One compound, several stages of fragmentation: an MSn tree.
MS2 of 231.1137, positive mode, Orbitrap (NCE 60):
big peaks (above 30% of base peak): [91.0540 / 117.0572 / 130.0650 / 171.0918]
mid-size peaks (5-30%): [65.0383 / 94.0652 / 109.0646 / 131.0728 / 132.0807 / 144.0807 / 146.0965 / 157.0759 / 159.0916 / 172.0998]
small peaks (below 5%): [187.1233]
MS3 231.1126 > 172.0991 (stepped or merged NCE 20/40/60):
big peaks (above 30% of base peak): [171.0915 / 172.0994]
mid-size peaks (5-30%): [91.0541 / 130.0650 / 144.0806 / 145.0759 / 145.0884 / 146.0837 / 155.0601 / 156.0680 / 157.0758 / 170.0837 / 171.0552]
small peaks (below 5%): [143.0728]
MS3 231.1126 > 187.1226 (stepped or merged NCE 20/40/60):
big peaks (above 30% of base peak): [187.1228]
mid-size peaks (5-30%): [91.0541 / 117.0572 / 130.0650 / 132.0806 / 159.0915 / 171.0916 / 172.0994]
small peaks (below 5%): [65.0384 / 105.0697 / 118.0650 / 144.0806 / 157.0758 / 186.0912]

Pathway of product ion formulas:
C13H15N2O2+ -(C2H3O2)-> C11H12N2+
C13H15N2O2+ -(CO2)-> C12H15N2+
Q: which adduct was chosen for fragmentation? [M+H]+
Candidate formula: C13H14N2O2
Structure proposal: c1(-n2ncc(C(=O)O)c2CC)ccc(C)cc1
Best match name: 5-ethyl-1-(4-methylphenyl)-1H-pyrazole-4-carboxylic acid
